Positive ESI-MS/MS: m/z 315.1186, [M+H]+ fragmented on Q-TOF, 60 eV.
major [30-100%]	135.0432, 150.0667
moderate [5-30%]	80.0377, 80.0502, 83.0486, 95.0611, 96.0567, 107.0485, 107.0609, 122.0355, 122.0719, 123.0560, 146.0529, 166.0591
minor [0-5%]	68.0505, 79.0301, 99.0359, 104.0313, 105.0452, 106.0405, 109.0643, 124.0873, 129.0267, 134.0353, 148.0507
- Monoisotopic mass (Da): 314.1103
- Which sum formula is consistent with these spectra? C12H13F3N6O
- Which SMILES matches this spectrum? CCc1ncc(NC(=O)Nc2ccn(CC(F)(F)F)n2)cn1
